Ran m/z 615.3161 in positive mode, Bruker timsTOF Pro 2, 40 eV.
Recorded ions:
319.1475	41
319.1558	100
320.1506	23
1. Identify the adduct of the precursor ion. [2M+Na]+
2. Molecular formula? C17H20N4O
